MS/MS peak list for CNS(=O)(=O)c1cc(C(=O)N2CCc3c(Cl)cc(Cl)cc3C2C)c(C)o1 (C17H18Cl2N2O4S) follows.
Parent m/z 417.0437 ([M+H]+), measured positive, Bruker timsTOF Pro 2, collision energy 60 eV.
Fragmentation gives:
68.0501:10[C4H6N+] 78.0011:4[CH4NOS+] 97.0287:34 108.0207:6 109.0290:52[C6H5O2+] 110.0601:9[C6H8NO+] 127.0548:13[C10H7+] 128.0624:27[C10H8+] 128.9649:13 129.0703:93[C10H9+] 158.9772:8 163.0313:10[C10H8Cl+] 164.0392:36 199.0071:4[C10H9Cl2+] 200.0043:3[C9H8Cl2N+] 202.0175:100[C7H8NO4S+] 214.0178:3[C10H10Cl2N+]
Ion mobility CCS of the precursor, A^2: 201.8
